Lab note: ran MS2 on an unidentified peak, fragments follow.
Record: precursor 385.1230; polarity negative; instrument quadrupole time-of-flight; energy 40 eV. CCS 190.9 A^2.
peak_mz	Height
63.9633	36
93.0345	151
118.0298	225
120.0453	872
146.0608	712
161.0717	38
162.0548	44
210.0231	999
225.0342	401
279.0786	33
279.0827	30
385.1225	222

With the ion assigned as [M-H]-, the free molecule has mass 385.1230 + 1.0073 = 386.1303.
Formula: C20H22N2O4S, +0.6 ppm, RDBE 11 (one of 138 candidates at 10 ppm).
Explaining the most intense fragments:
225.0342 C9H9N2O3S-, loss of C11H12O
210.0231 C9H8NO3S-, loss of C11H13NO
146.0608 C9H8NO-, loss of C11H13NO3S
120.0453 C7H6NO-, loss of C13H15NO3S
118.0298 C7H4NO-, loss of C13H17NO3S
93.0345 C6H5O-, loss of C14H16N2O3S
63.9633 O2S-, loss of C20H21N2O2
Rough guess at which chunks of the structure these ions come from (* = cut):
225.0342 *NS(=O)(=O)c1ccc2c(c1)C(=O)NCC2
210.0231 *S(=O)(=O)c1ccc2c(c1)C(=O)NCC2
146.0608 *c1ccc2c(c1)C(=O)NCC2
120.0453 *NCc1ccccc1O*
Compound: O=C1NCCc2ccc(S(=O)(=O)NCc3ccccc3OCC3CC3)cc21; Formula: C20H22N2O4S
